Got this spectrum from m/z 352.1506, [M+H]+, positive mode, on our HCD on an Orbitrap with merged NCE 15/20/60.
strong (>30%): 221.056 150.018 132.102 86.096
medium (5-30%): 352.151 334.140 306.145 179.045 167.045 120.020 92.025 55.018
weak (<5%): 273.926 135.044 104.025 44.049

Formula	C16H21N3O6
Smiles	c1cc(C(=O)NCCC(=O)NC(CC(C)C)C(=O)O)ccc1[N+](=O)[O-]
